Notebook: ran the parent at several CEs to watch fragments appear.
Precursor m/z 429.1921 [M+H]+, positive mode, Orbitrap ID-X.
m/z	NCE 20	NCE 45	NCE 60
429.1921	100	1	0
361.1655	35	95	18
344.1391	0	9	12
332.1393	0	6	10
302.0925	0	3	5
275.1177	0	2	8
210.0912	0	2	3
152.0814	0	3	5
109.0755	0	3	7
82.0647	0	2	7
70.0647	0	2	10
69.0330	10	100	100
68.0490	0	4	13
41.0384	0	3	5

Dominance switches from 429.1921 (C25H25N4O3+) to 69.0330 (C4H5O+) across the collision energy range.
{"fragments": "361.1655 C21H21N4O2+, 344.1391 C21H18N3O2+, 332.1393 C20H18N3O2+, 69.0330 C4H5O+, 68.0490 C4H6N+", "formula": "C25H24N4O3", "class": "Phenylbenzofurans", "smiles": "C1(C(=O)N2CCC(Cc3n[nH]c(=O)n3-c3ccc(-c4ccc5occc5c4)cc3)C2)CC1"}
